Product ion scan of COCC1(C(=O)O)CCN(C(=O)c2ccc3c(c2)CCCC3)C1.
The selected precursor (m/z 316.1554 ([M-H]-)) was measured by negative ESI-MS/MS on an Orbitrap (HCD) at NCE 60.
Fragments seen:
41.9981: 43.9 CNO-
52.0188: 14.2 C3H2N-
75.0082: 5.6
80.0500: 100.0 C5H6N-
81.0343: 5.6 C5H5O-
82.0655: 9.7 C5H8N-
108.0450: 11.8 C6H6NO-
159.0812: 10.6 C11H11O-
213.1284: 7.1 C15H17O-
236.1067: 6.9 C16H14NO-
238.1227: 6.0 C16H16NO-
240.1387: 41.9 C16H18NO-
